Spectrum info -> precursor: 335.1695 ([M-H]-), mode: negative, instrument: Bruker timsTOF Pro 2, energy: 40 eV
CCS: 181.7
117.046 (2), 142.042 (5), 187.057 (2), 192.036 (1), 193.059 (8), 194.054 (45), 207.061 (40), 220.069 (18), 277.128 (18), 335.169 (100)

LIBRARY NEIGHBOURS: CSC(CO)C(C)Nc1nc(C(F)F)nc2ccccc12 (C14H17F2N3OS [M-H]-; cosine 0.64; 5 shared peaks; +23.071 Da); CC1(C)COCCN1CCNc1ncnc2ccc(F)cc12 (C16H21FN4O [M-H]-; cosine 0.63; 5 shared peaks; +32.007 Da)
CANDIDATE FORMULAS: C17H22F2N4O (+1.8 ppm), C13H29N4O2PS (+5.6 ppm), C19H25FO4 (+9.2 ppm); 31 CHNOPSFCl formulas within 10 ppm
FORMULA: C17H22F2N4O
FRAGMENTS: 277.128 C14H15F2N4-; 220.069 C11H8F2N3-; 194.054 C9H6F2N3-
SMILES: CC1(C)CN(CCNc2nc(C(F)F)nc3ccccc23)CCO1
